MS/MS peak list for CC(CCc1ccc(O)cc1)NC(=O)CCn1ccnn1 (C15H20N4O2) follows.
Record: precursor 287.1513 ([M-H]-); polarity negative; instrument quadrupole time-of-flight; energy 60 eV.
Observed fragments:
  119.050   100
  68.026   27
  147.080   5
  108.054   5
  93.035   5
  120.043   4
  106.042   2
